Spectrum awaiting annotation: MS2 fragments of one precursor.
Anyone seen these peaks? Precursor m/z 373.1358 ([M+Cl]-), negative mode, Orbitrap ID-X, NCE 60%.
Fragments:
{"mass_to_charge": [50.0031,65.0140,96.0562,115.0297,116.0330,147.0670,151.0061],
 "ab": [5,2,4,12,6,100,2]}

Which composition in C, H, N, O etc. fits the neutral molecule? C15H20F2N6O
Q: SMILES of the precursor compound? Cc1cc2nccc(NC(=O)NC3CCN(CC(F)F)CC3)n2n1
